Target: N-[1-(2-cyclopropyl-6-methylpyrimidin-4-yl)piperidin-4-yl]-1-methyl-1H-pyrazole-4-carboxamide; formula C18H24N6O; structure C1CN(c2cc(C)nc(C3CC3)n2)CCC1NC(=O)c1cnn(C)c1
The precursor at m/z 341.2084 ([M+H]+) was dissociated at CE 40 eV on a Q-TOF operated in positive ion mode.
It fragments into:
341.209 14 C18H25N6O+
216.150 20 C13H18N3+
188.119 5 C11H14N3+
162.103 39 C9H12N3+
150.103 4 C8H12N3+
133.077 3 C8H9N2+
109.040 100 C5H5N2O+
Collision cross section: 194.0
